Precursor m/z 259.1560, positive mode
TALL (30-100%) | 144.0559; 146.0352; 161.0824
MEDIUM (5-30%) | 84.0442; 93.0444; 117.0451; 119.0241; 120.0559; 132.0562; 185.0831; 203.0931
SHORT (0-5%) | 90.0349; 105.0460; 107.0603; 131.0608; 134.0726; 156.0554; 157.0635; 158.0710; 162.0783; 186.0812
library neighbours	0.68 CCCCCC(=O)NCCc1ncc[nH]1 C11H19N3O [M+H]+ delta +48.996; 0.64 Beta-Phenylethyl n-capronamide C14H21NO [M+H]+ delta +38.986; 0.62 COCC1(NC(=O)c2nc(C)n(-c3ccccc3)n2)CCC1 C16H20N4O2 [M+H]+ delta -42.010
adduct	[M+H]+
candidate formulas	C6H20ClFN8 (+1.5 ppm), C14H18N4O (+2.6 ppm), C7H15FN10 (+8.5 ppm); 10 CHNOPSFCl formulas within 10 ppm
formula	C14H18N4O
fragments	185.0831 C10H9N4+; 161.0824 C8H9N4+; 144.0559 C8H6N3+; 132.0562 C7H6N3+; 120.0559 C6H6N3+; 117.0451 C7H5N2+; 93.0444 C5H5N2+; 84.0442 C4H6NO+
rdbe	8
smiles	CC(C)(C)N1CC(Nc2ccc(C#N)nc2)CC1=O
name	5-[(1-tert-butyl-5-oxopyrrolidin-3-yl)amino]pyridine-2-carbonitrile
instrument	Bruker timsTOF Pro 2
collision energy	40 eV
ccs	171.4
